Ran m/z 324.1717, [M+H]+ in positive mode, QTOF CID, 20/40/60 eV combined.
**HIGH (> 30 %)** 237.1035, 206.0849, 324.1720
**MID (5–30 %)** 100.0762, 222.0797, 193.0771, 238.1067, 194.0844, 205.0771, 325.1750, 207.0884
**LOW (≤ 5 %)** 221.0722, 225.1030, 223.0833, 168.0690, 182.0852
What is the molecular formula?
C19H21N3O2
Output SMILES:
COc1ccc(-n2c(CN3CCOCC3)nc3ccccc32)cc1
